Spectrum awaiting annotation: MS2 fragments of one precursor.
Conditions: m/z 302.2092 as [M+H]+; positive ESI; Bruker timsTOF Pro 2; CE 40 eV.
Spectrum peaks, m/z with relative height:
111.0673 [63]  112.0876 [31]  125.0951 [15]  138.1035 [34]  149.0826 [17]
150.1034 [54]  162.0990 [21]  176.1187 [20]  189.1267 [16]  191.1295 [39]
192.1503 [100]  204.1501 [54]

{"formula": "C15H23N7", "smiles": "CC(C)c1n[nH]c(C2CN(c3ncnn3C)CC2C2CC2)n1"}
